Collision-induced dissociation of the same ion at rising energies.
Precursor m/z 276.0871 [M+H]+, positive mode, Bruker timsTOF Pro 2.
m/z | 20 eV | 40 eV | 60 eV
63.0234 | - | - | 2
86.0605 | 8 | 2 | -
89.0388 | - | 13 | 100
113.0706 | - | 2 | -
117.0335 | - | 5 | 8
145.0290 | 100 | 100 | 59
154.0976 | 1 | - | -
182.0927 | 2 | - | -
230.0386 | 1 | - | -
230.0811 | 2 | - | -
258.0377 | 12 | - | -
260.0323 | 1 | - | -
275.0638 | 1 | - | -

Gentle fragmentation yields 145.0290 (C9H5O2+) as the main ion, while stronger fragmentation makes 89.0388 (C7H5+) the main ion.
1. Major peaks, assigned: 145.0290 C9H5O2+, 89.0388 C7H5+
2. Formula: C14H13NO5
3. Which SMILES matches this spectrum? O=C(O)C1COCCN1C(=O)c1coc2ccccc12
